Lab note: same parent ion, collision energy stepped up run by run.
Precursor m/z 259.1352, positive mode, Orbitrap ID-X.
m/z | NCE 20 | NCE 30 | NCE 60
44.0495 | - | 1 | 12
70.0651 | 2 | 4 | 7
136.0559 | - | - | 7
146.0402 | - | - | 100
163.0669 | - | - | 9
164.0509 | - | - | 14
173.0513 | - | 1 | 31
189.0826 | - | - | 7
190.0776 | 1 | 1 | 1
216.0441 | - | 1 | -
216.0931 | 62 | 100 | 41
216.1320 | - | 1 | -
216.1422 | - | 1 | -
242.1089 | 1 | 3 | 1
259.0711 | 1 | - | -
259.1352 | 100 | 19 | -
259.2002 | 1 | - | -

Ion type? [M+H]+
Exercise: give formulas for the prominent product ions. 216.0931 C12H11FN3+, 173.0513 C10H6FN2+, 44.0495 C2H6N+
From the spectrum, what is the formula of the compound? C14H15FN4
2D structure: Fc1ccc(-c2cncc(N3CCNCC3)n2)cc1
